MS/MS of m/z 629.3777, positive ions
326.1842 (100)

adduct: [2M+Na]+
neutral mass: 303.1947
formula: C17H25N3O2
precursor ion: C34H50N6NaO4+
fragments: 326.1842 C17H25N3NaO2+
instrument: Bruker timsTOF Pro 2
collision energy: stepped 20/40/60 eV
ccs: 247.7
